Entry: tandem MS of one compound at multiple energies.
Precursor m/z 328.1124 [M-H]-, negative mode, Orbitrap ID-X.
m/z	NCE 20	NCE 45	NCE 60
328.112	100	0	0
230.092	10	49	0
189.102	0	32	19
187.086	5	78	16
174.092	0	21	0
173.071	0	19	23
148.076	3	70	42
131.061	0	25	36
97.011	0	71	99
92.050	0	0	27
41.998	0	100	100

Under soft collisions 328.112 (C17H18N3O2S-) leads; under hard collisions 41.998 (CNO-) leads.
Empirical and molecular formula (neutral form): C17H19N3O2S. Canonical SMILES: CCC(=O)Nc1ccc(C(C)=NNC(=O)c2ccc(C)s2)cc1. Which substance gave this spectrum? N-{4-[(1E)-1-{2-[(5-methylthiophen-2-yl)carbonyl]hydrazinylidene}ethyl]phenyl}propanamide.
